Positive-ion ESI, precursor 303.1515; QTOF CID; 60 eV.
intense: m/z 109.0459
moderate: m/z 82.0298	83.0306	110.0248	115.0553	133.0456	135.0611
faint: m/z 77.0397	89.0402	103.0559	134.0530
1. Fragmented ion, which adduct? [M+H]+
2. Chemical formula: C17H19FN2O2
3. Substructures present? amide, benzene ring, piperidine, aryl fluoride
4. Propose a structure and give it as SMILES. Cc1cc(C(=O)N2CCCCC2Cc2ccc(F)cc2)on1
